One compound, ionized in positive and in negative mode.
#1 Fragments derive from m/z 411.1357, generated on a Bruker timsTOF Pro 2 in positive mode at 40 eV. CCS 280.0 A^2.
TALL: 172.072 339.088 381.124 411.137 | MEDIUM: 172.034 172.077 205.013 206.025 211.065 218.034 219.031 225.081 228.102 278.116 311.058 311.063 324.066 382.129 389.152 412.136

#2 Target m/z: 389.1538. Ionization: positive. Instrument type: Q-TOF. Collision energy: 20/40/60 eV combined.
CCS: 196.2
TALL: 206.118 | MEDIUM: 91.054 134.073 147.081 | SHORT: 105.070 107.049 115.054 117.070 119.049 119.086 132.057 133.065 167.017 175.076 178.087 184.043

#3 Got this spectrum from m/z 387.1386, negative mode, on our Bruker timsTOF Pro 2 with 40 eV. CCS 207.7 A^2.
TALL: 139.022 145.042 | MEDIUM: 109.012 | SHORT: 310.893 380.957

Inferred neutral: 388.1465 from 411.1357 as [M+Na]+; 388.1465 from 389.1538 as [M+H]+; 388.1459 from 387.1386 as [M-H]-
1. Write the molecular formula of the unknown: C20H24N2O4S
2. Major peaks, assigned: from the [M+Na]+ precursor, 382.129 C19H23N2NaO3S+, 381.124 C19H22N2NaO3S+, 324.066 C16H15NNaO3S+, 206.025 C8H9NNaO2S+, 172.072 C9H11NNaO+
3. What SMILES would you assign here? C(Oc1ccccc1C(CC)NC(=O)c1cc2c(s1)CCOC2)C(=O)NC
